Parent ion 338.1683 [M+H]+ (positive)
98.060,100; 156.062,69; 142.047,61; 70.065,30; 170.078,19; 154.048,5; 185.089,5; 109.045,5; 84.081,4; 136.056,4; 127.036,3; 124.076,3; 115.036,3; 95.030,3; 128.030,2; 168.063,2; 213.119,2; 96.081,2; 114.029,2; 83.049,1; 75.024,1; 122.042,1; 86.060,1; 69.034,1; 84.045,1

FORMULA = C17H21F2N3O2
GROUPS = amide, lactam, aniline nitrogen, benzene ring, aryl fluoride
SMILES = O=C1CCCC(C(=O)N2CCCN(c3cccc(F)c3F)CC2)N1
INSTRUMENT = Bruker timsTOF Pro 2
COLLISION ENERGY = 60 eV
CCS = 171.5
